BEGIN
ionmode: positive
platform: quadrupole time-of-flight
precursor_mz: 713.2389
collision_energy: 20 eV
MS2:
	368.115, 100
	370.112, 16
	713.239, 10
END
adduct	[2M+Na]+
formula	C18H20ClN3O2
rdbe	10
